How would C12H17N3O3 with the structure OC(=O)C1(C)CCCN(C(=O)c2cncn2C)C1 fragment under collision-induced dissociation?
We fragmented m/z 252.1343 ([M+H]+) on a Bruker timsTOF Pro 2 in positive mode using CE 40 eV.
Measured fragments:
	70.0295   60 "C3H4NO+"
	70.0656   57 "C4H8N+"
	81.0453   95 "C4H5N2+"
	81.0704   55 "C6H9+"
	82.0532   53 "C4H6N2+"
	83.0610   268 "C4H7N2+"
	96.0686   49
	96.0814   57 "C6H10N+"
	98.0969   729 "C6H12N+"
	109.0400   999 "C5H5N2O+"
	111.0555   91 "C5H7N2O+"
	138.0667   165 "C6H8N3O+"
	142.0867   167 "C7H12NO2+"
	252.1345   799 "C12H18N3O3+"
Collision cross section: 156.4
